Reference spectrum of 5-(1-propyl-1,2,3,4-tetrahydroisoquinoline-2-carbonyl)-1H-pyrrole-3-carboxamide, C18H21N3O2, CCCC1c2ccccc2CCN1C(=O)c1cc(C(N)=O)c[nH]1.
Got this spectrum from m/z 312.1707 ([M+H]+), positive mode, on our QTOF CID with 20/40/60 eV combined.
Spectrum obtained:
<peaks>
91.055 : 9
94.030 : 9
105.071 : 15
115.055 : 14
117.071 : 71
120.009 : 10
137.035 : 29
159.118 : 21
176.144 : 100
202.124 : 9
269.166 : 4
312.171 : 52
</peaks>
